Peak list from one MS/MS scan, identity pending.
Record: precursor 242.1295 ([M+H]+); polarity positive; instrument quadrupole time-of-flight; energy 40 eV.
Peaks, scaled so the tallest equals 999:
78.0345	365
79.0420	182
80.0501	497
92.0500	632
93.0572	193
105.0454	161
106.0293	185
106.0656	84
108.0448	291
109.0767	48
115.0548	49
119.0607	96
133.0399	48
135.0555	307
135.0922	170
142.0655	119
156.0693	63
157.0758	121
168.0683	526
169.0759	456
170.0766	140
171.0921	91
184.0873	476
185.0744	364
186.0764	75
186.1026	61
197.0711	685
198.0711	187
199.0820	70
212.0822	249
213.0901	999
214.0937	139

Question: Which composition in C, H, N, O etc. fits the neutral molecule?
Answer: C14H15N3O
Question: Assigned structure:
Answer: CCN(C(=O)c1cccnc1)c1ncccc1C
